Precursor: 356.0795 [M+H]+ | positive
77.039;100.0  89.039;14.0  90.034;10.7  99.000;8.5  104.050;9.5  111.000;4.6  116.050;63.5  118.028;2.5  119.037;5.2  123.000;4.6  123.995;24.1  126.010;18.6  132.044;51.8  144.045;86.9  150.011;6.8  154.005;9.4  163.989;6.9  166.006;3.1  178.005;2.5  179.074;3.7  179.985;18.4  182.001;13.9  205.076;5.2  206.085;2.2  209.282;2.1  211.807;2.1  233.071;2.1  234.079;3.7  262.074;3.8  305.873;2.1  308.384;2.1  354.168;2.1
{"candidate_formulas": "C18H14ClN3O3 (-0.4 ppm), C13H14ClF4N3O2 (+3.3 ppm), C9H18F4N3O3PS (-5.7 ppm), C12H16ClF2N3O5 (-6.8 ppm); 109 CHNOPSFCl formulas within 10 ppm", "formula": "C18H14ClN3O3", "diagnostic_ions": "77.039 = phenyl", "rdbe": "13", "smiles": "CNC(=O)c1ccc(Cl)cc1NC(=O)c1cc(-c2ccccc2)no1", "instrument": "Bruker timsTOF Pro 2", "collision_energy": "60 eV", "ccs": "269.0"}
